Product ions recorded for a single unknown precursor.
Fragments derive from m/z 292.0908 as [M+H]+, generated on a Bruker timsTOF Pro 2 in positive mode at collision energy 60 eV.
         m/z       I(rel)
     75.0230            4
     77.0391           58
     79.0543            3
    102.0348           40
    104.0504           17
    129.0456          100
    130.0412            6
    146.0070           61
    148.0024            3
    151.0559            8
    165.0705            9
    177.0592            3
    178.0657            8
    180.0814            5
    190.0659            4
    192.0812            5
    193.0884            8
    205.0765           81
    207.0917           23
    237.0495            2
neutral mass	291.0830
diagnostic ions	77.0391 = phenyl
formula	C17H13N3S
rdbe	13
smiles	N#CCCSc1nnc(-c2ccccc2)c2ccccc12
